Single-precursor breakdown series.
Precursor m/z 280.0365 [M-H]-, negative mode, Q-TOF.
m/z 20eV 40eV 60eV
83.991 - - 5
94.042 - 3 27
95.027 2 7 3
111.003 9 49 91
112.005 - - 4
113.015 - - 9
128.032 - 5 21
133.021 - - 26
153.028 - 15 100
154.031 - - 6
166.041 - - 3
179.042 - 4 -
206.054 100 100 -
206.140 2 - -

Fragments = 128.032 C6H4F2N-, 111.003 C4H3N2S-
Formula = C12H9F2N3OS
Smiles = O=C(CSc1ncccn1)Nc1ccc(F)c(F)c1
